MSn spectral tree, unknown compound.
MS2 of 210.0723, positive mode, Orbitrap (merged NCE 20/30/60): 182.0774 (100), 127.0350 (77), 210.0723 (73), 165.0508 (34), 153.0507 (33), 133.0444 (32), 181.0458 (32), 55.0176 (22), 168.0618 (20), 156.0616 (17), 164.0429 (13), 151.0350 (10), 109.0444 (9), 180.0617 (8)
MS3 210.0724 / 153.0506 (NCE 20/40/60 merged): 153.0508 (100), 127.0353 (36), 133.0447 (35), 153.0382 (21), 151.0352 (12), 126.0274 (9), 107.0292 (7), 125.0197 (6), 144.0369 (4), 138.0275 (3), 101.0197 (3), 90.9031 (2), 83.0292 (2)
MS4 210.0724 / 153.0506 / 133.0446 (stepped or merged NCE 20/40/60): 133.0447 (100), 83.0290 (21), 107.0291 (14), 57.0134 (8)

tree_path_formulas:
C11H10F2NO+, minus C2H3NO gives C9H7F2+, minus FH gives C9H6F+
ADDUCT	[M+H-H2O]+
FORMULA	C11H11F2NO2
NAME	(3S,4R)-4-(2,4-DIFLUOROPHENYL)PYRROLIDINE-3-CARBOXYLIC ACID
SMILES	Fc1ccc(C2CNCC2C(=O)O)c(F)c1
